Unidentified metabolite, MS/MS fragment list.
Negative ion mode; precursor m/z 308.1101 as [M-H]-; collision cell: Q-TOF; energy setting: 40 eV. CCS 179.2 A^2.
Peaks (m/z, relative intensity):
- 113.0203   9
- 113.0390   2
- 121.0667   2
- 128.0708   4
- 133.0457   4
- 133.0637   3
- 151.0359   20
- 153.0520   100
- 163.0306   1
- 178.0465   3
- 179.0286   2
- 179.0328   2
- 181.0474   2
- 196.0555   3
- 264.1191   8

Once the [M-H]- adduct is accounted for, M = 308.1101 + 1.0073 = 309.1174 Da.
Candidates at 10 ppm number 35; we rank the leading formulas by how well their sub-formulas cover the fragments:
C9H14F3N7O2 +4.1 ppm, 96%
C10H18F2N5O2P +2.5 ppm, 94%
C16H17F2NO3 -0.9 ppm, 93%
C7H19F3N5O3P -1.2 ppm, 93%
C11H15N7O4 -3.8 ppm, 92%
Both C16H17F2NO3 and C9H14F3N7O2 account for the product ions equally. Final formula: C16H17F2NO3 (-0.9 ppm, RDBE 8).
Product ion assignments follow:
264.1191 C15H16F2NO-, loss of carbon dioxide (CO2)
178.0465 C10H6F2N-, loss of C6H10O3
153.0520 C9H7F2-, loss of C7H9NO3
151.0359 C9H5F2-, loss of C7H11NO3
133.0457 C9H6F-, loss of C7H10FNO3
128.0708 C6H10NO2-, loss of C10H6F2O
113.0203 C6H3F2-, loss of C10H13NO3
Pieces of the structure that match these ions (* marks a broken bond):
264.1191 *C1CCCN(C(=O)C2CC2c2ccc(F)c(F)c2)C1
153.0520 *C1CC1c1ccc(F)c(F)c1
151.0359 *C1CC1c1ccc(F)c(F)c1
128.0708 *N1CCCC(C(=O)O)C1
Confirmed: O=C(O)C1CCCN(C(=O)C2CC2c2ccc(F)c(F)c2)C1 (C16H17F2NO3).
